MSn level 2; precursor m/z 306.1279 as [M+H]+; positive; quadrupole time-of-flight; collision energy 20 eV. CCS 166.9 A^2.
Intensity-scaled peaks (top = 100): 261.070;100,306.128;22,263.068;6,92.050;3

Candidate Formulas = C15H19N3O2S (+2.7 ppm), C13H24NO3PS (-2.7 ppm), C20H16FNO (-3.2 ppm); 40 CHNOPSFCl formulas within 10 ppm
Formula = C15H19N3O2S
Groups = secondary amine, sulfonamide, benzene ring, pyridine
Name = N,N-dimethyl-2-({[(pyridin-2-yl)methyl]amino}methyl)benzene-1-sulfonamide
Smiles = CN(C)S(=O)(=O)c1ccccc1CNCc1ccccn1
